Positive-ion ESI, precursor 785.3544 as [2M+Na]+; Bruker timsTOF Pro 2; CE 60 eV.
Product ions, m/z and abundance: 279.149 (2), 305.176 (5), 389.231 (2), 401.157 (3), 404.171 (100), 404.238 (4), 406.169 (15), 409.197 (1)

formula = C19H28ClN3O3
precursor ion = C38H56Cl2N6NaO6+
groups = methoxy; aniline nitrogen; urea; benzene ring; pyrrolidine; aryl chloride
smiles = COc1ccc(Cl)cc1N1CCC(NC(=O)NCC2CCOC2(C)C)C1
